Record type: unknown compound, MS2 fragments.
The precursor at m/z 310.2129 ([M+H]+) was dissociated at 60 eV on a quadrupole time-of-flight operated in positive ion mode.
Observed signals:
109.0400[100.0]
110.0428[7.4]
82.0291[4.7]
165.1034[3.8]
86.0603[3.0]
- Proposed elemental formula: C16H27N3O3
- What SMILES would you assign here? CCCCn1cc(C(=O)N2CCOCC2CC(C)O)c(C)n1
